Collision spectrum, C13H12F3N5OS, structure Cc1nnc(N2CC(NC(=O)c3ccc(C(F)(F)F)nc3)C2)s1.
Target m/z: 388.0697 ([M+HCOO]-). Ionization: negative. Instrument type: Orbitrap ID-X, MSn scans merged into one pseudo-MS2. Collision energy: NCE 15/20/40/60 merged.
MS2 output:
41.9982 3 CNO-
57.9753 7
68.9951 3 CF3-
114.0129 5 C3H4N3S-
146.0216 83 C6H3F3N-
167.0394 3 C6H7N4S-
189.0279 2 C7H4F3N2O-
190.0111 4
195.0344 9 C7H7N4OS-
215.0436 24 C9H6F3N2O-
342.0639 100 C13H11F3N5OS-
